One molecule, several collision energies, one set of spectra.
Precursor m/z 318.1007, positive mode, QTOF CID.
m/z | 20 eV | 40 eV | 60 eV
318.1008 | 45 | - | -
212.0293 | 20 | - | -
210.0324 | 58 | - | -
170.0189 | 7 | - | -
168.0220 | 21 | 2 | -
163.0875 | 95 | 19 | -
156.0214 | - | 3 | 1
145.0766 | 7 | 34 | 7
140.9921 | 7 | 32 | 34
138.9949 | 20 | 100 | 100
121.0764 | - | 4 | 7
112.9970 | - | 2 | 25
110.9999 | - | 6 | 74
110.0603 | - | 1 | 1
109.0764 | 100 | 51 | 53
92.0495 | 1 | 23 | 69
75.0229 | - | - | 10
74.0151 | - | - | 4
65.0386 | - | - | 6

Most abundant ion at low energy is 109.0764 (C6H9N2+); at high energy it is 138.9949 (C7H4ClO+).
ADDUCT: [M+H]+
FORMULA: C16H16ClN3O2
SMILES: Cc1ccc(NC(=O)CCNC(=O)c2ccccc2Cl)nc1
